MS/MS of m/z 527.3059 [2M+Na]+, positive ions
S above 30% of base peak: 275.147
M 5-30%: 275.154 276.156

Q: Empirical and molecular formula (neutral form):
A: C12H20N4O2
Q: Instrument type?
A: Bruker timsTOF Pro 2
Q: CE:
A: 20/40/60 eV combined
